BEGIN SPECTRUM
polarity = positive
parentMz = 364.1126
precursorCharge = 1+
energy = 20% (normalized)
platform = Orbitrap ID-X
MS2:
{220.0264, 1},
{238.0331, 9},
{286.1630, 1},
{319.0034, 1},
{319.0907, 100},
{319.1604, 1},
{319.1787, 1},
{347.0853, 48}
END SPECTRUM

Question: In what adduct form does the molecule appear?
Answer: [M+H]+
Question: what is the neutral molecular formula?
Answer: C17H18FN3O3S
Question: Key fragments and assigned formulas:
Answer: 347.0853 C17H16FN2O3S+; 319.0907 C16H16FN2O2S+
Question: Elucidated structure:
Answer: CC1OCCN(C(=O)c2csc(Cc3ccccc3F)n2)C1C(N)=O
